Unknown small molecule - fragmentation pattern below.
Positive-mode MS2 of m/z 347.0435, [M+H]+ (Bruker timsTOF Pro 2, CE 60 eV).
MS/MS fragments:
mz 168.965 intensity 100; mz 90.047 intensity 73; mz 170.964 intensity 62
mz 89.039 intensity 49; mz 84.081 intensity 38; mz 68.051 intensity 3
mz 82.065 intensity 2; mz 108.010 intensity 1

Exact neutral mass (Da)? 346.0351. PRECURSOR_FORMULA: C13H20BrN2O2S+. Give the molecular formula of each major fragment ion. 168.965 C7H6Br+, 90.047 C7H6+, 89.039 C7H5+. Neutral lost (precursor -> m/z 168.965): C6H14N2O2S. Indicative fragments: 84.081 = tetrahydropyridinium (piperidine type). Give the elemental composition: C13H19BrN2O2S. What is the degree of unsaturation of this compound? 5. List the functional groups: secondary amine; sulfonamide; benzene ring; piperidine; aryl bromide. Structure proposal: CS(=O)(=O)N1CCC(NCc2ccccc2Br)CC1.
